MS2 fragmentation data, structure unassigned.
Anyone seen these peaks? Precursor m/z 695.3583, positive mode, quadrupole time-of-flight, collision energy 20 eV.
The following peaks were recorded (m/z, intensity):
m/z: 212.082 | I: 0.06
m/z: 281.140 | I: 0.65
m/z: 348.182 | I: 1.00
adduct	[2M+H]+
formula	C20H21N5O
smiles	O=C(c1ccc(-c2nc(C3CC3)n[nH]2)cc1)N1CCCC1c1ccc[nH]1
